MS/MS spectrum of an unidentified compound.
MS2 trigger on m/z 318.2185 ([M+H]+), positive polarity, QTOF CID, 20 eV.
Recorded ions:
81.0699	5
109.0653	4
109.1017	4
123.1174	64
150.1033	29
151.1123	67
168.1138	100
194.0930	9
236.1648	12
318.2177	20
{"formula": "C18H27N3O2", "smiles": "CC(C)=CC1C(C(=O)NC2CCOC2c2cnn(C)c2)C1(C)C"}
